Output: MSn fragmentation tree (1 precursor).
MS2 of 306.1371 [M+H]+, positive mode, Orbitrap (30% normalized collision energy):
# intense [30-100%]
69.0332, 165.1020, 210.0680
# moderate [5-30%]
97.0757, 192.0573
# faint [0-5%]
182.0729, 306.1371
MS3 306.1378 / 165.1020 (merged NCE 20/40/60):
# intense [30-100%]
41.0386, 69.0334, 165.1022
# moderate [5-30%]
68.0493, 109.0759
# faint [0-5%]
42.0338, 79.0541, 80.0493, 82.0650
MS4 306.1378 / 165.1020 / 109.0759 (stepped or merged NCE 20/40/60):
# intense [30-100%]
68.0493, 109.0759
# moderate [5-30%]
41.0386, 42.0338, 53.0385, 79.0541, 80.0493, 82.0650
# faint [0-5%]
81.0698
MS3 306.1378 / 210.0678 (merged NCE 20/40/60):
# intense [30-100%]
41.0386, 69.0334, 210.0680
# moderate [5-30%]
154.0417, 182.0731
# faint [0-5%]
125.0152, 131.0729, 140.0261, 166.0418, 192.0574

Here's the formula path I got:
C16H21ClN3O+, minus C7H8ClN gives C9H13N2O+, minus C3H4O gives C6H9N2+
C16H21ClN3O+, minus C5H8N2 gives C11H13ClNO+
What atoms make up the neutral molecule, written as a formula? C16H20ClN3O. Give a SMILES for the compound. Cc1cc(C)n(CC(C)C(=O)Nc2cc(Cl)ccc2C)n1. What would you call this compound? N-(5-chloro-2-methylphenyl)-3-(3,5-dimethyl-1H-pyrazol-1-yl)-2-methylpropanamide.
